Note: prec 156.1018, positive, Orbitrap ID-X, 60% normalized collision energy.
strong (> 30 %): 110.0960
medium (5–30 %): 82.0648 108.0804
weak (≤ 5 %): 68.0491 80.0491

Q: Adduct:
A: [M+H]+
Q: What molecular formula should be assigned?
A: C8H13NO2
Q: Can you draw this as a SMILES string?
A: O=C(O)C12CCCN1CCC2
